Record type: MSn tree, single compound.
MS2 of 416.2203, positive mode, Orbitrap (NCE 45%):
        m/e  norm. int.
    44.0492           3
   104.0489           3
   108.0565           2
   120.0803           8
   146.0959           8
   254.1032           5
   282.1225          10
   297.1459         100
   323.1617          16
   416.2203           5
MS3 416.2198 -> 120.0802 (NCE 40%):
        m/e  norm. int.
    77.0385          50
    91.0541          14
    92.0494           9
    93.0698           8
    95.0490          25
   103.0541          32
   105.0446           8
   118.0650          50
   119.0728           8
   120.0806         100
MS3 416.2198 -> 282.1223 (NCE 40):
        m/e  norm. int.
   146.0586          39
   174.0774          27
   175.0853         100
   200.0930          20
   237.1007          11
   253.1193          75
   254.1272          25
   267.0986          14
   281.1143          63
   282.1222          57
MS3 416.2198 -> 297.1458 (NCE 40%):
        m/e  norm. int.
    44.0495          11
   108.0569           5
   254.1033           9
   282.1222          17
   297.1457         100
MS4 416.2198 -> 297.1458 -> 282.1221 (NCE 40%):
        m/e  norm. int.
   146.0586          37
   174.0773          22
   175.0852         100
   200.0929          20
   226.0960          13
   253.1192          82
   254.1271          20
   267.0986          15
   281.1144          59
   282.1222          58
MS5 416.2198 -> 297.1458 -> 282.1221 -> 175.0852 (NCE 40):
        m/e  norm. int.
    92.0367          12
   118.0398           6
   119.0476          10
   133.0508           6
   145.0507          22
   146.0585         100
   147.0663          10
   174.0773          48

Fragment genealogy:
C23H26N7O+ -(C15H16N6O)-> C8H10N+
C23H26N7O+ -(C9H12N)-> C14H14N6O+
C23H26N7O+ -(C8H9N)-> C15H17N6O+ -(CH3)-> C14H14N6O+ -(C6H5NO)-> C8H9N5+
Q: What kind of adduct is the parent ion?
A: [M+H]+
Q: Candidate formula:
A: C23H25N7O
Q: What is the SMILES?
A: COc1ccc(Nc2nc(N3CCN(c4ccccc4)CC3)c3cnn(C)c3n2)cc1
